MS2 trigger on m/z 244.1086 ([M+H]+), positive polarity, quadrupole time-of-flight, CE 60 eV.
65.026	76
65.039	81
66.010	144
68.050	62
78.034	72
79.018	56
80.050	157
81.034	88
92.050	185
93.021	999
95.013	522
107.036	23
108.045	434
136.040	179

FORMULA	C13H13N3O2
SMILES	COc1ccc(C(=O)Nc2cc(C)ccn2)cn1
NAME	6-methoxy-N-(4-methylpyridin-2-yl)pyridine-3-carboxamide
